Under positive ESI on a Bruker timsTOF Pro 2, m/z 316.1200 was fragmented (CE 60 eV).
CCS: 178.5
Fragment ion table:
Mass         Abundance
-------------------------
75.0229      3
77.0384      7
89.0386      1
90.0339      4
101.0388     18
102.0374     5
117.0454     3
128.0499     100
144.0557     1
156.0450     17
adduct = [M+H]+
neutral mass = 315.1120
precursor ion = C18H14N5O+
fragments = 156.0450 C10H6NO+, 128.0499 C9H6N+, 90.0339 C6H4N+, 77.0384 C6H5+, 75.0229 C6H3+
diagnostic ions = 77.0384 = phenyl
formula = C18H13N5O
rdbe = 15
groups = amide; benzene ring; pyridine
smiles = O=C(Nc1cccc(-c2nnc[nH]2)c1)c1cccc2cccnc12
